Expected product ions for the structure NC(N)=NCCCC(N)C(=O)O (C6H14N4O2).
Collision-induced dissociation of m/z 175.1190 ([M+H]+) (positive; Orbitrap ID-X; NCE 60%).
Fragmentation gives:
m/z 43.0292:0.042 (CH3N2+);60.0557:0.088 (CH6N3+);70.0652:1.000 (C4H8N+);71.0493:0.028 (C4H7O+).
